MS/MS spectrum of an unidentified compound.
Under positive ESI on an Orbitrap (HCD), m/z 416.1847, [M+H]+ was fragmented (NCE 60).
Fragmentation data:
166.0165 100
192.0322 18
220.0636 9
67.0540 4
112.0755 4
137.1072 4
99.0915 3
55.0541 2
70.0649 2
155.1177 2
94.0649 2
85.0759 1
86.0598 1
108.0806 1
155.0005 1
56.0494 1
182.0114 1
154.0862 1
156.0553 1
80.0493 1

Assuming [M+H]+, what neutral mass results? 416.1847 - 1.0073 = 415.1774 Da.
Of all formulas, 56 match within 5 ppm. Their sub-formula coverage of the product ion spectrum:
C21H26ClN5O2 -0.2 ppm, 100%
C20H26N5O3P +0.2 ppm, 100%
C16H23F2N7O4 -1.3 ppm, 100%
C19H22FN7O3 +1.5 ppm, 100%
Candidates C21H26ClN5O2 and C20H26N5O3P share identical fragment coverage; final call C21H26ClN5O2 (-0.2 ppm, RDBE 11).
Main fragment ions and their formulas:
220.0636 C11H11ClN3+, loss of C10H16N2O2
192.0322 C9H7ClN3+, loss of C12H20N2O2
166.0165 C7H5ClN3+, loss of C14H22N2O2
112.0755 C6H10NO+, loss of C15H17ClN4O
67.0540 C5H7+, loss of C16H20ClN5O2
Interpreted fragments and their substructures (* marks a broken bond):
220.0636 *C1CCN(c2ncc(C#N)cc2Cl)CC1
Note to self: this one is CC(=O)N1CCN(CC#CCOC2CCN(c3ncc(C#N)cc3Cl)CC2)CC1, C21H26ClN5O2.
